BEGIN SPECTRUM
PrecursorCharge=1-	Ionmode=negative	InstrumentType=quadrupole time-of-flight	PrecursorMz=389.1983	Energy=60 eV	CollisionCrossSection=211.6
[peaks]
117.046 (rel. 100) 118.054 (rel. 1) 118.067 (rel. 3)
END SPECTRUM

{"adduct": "[M-H]-", "candidate_formulas": "C23H26N4O2 (0.0 ppm), C13H24F2N10O2 (+1.0 ppm), C14H32ClFN4O5 (+2.7 ppm), C17H31ClN4O4 (+5.6 ppm), C10H28F2N10O2S (-7.6 ppm); 75 CHNOPSFCl formulas within 10 ppm", "formula": "C23H26N4O2", "name": "N-({4-[(1H-1,3-benzodiazol-1-yl)methyl]phenyl}methyl)-5-oxo-1-(propan-2-yl)pyrrolidine-3-carboxamide", "smiles": "CC(C)N1CC(C(=O)NCc2ccc(Cn3cnc4ccccc43)cc2)CC1=O"}
